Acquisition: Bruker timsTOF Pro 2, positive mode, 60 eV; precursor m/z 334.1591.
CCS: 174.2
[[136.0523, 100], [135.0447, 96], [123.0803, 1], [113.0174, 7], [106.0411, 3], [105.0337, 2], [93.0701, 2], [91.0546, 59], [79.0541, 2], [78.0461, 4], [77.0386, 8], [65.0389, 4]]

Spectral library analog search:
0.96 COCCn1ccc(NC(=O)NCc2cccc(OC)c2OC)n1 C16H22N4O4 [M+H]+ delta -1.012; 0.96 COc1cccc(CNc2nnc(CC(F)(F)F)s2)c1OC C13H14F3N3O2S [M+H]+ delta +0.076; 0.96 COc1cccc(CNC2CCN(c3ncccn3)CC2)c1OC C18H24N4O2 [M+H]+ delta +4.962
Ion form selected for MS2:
[M+H]+
Possible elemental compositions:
C9H25ClFN7OS (+1.3 ppm), C17H23N3O2S (+2.2 ppm), C11H23ClF3N5O (-7.5 ppm), C9H22ClF2N7O2 (+8.0 ppm); 47 CHNOPSFCl formulas within 10 ppm
Elemental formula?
C17H23N3O2S
Which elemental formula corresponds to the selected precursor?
C17H24N3O2S+
Interpreted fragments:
135.0447 C8H7O2+, 113.0174 C4H5N2S+, 91.0546 C7H7+, 78.0461 C6H6+, 77.0386 C6H5+, 65.0389 C5H5+
List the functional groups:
methoxy, secondary amine, benzene ring, piperidine, thiazole
SMILES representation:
COc1cccc(CNC2CCN(c3nccs3)CC2)c1OC
